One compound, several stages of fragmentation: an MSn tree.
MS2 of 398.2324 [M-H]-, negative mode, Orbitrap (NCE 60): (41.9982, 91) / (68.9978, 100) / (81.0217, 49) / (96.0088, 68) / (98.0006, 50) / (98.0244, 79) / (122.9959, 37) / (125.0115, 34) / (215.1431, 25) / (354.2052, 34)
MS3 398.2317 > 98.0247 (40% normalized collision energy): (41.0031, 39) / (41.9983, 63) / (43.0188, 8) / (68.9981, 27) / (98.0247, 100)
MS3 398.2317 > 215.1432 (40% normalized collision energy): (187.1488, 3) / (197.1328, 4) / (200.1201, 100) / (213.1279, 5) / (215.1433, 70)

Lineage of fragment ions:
C24H32NO4- -(C20H28O2)-> C4H4NO2-
C24H32NO4- -(C9H13NO3)-> C15H19O-
What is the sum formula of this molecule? C24H33NO4
Ontology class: Organoheterocyclic compounds / Pyrrolines
Q: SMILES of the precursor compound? CC=CC=CC1C=CC2CC(C)CCC2C1(C)C(O)=C1C(=O)NC(C(C)O)C1=O
Title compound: Altersetin
